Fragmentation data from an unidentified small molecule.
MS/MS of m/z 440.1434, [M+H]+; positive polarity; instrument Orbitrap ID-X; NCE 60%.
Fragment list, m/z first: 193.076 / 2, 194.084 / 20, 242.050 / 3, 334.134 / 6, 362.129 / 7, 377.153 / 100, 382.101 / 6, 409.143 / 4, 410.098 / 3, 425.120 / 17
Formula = C26H21N3O2S
Groups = methoxy; benzene ring; pyridine; imidazole
Smiles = COc1ccc2cc(-c3nc(-c4ccc([S+](C)[O-])cc4)[nH]c3-c3ccncc3)ccc2c1
